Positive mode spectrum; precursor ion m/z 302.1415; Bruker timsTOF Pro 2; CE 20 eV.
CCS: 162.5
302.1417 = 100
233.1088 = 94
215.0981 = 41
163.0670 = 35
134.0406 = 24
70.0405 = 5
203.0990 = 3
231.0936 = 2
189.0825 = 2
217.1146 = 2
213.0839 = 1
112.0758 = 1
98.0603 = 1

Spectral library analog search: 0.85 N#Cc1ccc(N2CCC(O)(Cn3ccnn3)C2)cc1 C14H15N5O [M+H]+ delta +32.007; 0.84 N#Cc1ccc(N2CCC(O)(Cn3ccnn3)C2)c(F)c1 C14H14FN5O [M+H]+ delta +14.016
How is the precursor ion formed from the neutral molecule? [M+H]+
What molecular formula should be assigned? C15H16FN5O
Structural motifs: alcohol; tertiary amine; nitrile; benzene ring; pyrrolidine; aryl fluoride
Structure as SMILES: N#Cc1ccc(F)c(CN2CCC(O)(Cn3ccnn3)C2)c1
Molecule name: 4-fluoro-3-({3-hydroxy-3-[(1H-1,2,3-triazol-1-yl)methyl]pyrrolidin-1-yl}methyl)benzonitrile
